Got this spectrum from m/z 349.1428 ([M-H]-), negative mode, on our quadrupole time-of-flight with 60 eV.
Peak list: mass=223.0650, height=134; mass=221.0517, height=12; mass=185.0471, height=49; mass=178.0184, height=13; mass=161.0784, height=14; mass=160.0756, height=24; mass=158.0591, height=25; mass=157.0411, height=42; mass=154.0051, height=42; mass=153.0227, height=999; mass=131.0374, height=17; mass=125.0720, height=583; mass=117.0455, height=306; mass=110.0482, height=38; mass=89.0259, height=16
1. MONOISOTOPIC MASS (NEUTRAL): 350.1510
2. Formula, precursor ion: C17H22ClN4O2-
3. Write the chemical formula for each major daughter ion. 153.0227 C7H6ClN2-, 125.0720 C6H9N2O-, 117.0455 C7H5N2-
4. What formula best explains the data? C17H23ClN4O2
5. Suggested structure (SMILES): CCCC(=O)Nc1ccc(Cl)c(NCc2noc(C(C)(C)C)n2)c1
